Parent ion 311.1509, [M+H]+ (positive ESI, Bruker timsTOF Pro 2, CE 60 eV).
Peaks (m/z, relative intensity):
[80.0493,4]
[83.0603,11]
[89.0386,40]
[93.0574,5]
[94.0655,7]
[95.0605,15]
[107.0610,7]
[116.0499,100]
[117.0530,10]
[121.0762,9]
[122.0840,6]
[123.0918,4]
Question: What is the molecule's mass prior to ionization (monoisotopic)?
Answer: 310.1430
Question: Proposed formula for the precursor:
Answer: C17H19N4O2+
Question: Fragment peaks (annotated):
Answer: 122.0840 C7H10N2+; 121.0762 C7H9N2+; 116.0499 C8H6N+; 107.0610 C6H7N2+; 95.0605 C5H7N2+; 94.0655 C6H8N+; 89.0386 C7H5+; 83.0603 C4H7N2+
Question: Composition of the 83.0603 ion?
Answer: C4H7N2+
Question: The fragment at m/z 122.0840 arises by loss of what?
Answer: C10H9N2O2
Question: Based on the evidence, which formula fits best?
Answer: C17H18N4O2
Question: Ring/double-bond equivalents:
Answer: 11
Question: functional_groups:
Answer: amide; nitrile; benzene ring; pyrazole
Question: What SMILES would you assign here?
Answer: Cn1nccc1C1OCCC1C(=O)NCc1cccc(C#N)c1
